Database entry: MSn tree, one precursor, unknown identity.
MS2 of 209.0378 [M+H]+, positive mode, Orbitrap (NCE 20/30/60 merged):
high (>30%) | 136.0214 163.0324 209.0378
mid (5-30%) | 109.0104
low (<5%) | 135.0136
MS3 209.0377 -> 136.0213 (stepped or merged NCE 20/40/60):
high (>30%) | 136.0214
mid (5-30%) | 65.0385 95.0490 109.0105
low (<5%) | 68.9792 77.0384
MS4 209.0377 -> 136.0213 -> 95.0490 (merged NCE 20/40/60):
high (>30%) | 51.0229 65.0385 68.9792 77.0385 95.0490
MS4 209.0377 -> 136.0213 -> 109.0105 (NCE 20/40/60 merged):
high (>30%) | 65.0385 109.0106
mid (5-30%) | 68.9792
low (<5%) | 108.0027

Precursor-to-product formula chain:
C9H9N2O2S+ -(C2H3NO2)-> C7H6NS+ -(CHN)-> C6H5S+
{"formula": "C9H8N2O2S", "smiles": "c1ccc2nc(NCC(=O)O)sc2c1"}
